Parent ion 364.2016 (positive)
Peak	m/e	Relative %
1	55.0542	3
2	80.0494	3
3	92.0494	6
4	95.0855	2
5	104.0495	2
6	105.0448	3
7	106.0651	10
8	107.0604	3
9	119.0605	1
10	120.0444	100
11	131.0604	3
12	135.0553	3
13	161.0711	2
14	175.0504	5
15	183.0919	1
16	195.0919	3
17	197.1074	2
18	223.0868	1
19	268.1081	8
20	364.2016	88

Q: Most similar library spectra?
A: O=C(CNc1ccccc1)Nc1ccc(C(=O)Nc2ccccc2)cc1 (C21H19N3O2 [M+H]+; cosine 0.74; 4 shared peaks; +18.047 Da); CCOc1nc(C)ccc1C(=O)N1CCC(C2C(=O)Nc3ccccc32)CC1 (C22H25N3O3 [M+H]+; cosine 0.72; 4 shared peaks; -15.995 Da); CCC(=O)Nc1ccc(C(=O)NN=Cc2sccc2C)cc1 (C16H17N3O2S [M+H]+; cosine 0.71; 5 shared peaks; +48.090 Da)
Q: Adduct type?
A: [M+H]+
Q: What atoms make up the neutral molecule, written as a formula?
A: C22H25N3O2
Q: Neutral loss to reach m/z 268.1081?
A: C7H12
Q: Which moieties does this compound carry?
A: lactam; benzene ring; pyridine; piperazine
Q: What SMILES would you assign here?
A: O=C1C(c2cccnc2)N(CC2CCCCC2)C(=O)CN1c1ccccc1
Q: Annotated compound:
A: 4-(CYCLOHEXYLMETHYL)-1-PHENYL-3-(PYRIDIN-3-YL)PIPERAZINE-2,5-DIONE
Q: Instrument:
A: Orbitrap ID-X
Q: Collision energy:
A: stepped or merged NCE 20/60
